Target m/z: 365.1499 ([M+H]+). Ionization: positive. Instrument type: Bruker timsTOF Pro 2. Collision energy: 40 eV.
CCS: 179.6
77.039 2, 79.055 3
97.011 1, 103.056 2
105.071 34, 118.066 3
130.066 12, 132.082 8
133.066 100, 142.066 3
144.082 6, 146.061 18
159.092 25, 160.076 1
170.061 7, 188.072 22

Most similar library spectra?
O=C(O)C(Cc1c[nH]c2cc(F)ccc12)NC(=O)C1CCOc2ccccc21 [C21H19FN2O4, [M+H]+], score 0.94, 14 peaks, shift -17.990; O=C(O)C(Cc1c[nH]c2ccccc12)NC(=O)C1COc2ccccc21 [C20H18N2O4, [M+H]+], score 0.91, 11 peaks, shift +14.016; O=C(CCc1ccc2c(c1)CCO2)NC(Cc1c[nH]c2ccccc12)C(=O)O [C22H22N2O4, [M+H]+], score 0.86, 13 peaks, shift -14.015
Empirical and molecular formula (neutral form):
C21H20N2O4
Putative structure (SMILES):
O=C(O)C(Cc1c[nH]c2ccccc12)NC(=O)C1CCOc2ccccc21
